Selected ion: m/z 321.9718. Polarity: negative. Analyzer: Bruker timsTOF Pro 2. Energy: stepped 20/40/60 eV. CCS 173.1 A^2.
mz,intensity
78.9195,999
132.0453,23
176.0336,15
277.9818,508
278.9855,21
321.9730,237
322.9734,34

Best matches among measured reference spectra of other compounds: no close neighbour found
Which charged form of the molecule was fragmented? [M-H]-
Suggest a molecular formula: C13H10BrNO4
Anything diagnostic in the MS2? 78.9195 = bromide
Molecule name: 5-(5-bromofuran-2-amido)-2-methylbenzoic acid
Proposed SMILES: Cc1ccc(NC(=O)c2ccc(Br)o2)cc1C(=O)O
